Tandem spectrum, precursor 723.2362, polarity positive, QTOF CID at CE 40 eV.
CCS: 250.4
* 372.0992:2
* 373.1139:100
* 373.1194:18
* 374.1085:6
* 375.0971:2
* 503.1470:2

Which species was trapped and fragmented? [2M+Na]+. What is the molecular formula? C18H17F3N2O2.
